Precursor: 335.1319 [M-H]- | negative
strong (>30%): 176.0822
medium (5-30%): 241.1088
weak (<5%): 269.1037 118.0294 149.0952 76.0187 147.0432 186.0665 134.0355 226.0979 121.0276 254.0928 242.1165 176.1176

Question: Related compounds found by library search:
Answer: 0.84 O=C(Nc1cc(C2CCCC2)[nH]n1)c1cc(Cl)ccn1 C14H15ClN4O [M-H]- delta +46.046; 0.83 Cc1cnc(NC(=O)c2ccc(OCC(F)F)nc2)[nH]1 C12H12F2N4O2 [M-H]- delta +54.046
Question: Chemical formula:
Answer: C16H18F2N4O2
Question: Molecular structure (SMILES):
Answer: O=C(Nc1cc(C2CCCC2)[nH]n1)c1ccc(OCC(F)F)nc1
Question: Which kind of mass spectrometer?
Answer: Orbitrap ID-X
Question: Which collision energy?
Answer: 60% (normalized)
